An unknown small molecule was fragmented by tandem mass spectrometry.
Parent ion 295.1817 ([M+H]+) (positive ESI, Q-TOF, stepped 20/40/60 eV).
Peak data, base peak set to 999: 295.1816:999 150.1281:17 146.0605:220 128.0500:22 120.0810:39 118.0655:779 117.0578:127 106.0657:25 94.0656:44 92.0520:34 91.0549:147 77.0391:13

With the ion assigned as [M+H]+, the free molecule has mass 295.1817 - 1.0073 = 294.1744.
14 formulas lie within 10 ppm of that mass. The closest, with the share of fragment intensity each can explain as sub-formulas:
C16H23FN2O2 +0.2 ppm, 96%
C19H22N2O +4.1 ppm, 98%
C16H26N2OS -7.3 ppm, 96%
C12H19FN8 +9.4 ppm, 83%
Final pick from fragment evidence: C19H22N2O, at +4.1 ppm, RDBE 10.
Subformula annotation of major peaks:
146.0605 C9H8NO+, loss of C10H15N
120.0810 C8H10N+, loss of C11H13NO
118.0655 C8H8N+, loss of C11H15NO
117.0578 C8H7N+, loss of C11H16NO
94.0656 C6H8N+, loss of C13H15NO
91.0549 C7H7+, loss of C12H16N2O; benzyl/tropylium
Possible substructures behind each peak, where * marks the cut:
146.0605 *C(=O)C1CC1c1cccnc1
120.0810 *C1CC1c1cccnc1
118.0655 *C1CC1c1cccnc1
117.0578 *C1CC1c1cccnc1
With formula C19H22N2O, the structure that explains the spectrum is CCCCc1ccc(NC(=O)C2CC2c2cccnc2)cc1.
